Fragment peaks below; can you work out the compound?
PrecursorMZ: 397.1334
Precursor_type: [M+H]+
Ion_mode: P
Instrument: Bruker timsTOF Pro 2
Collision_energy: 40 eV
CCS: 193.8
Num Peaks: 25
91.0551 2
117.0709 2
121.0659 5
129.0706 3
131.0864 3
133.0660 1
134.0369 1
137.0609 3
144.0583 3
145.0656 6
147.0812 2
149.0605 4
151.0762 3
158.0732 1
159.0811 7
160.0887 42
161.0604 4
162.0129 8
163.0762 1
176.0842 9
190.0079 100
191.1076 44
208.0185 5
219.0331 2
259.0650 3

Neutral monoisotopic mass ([M+H]+): 397.1334 - 1.0073 = 396.1261 Da
Of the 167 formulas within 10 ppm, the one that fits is C20H20N4O3S (+1.3 ppm, RDBE 13).
Here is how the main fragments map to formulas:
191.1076 C12H15O2+, loss of C8H6N4OS
190.0079 C8H4N3OS+, loss of C12H17NO2
162.0129 C7H4N3S+, loss of C13H17NO3
159.0811 C11H11O+, loss of C9H10N4O2S
145.0656 C10H9O+, loss of C10H12N4O2S
Rough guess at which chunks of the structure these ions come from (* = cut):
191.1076 *CCCC(*)c1ccc(OC)c(OC)c1
190.0079 *C(=O)c1csc(-c2ncccn2)n1
162.0129 *c1csc(-c2ncccn2)n1
The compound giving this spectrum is 2-{4-[2-(3,4-dimethoxyphenyl)pyrrolidine-1-carbonyl]-1,3-thiazol-2-yl}pyrimidine, C20H20N4O3S, SMILES COc1ccc(C2CCCN2C(=O)c2csc(-c3ncccn3)n2)cc1OC.
